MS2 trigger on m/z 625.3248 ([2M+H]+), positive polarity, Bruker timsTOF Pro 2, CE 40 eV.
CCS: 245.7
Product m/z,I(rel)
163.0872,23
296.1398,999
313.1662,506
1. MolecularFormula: C17H20N4O2
2. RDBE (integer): 10
3. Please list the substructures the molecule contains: amide, benzene ring, pyrazole
4. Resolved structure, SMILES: Cc1ccc(C(N)=O)cc1NC(=O)c1cnn2c1CC(C)CC2
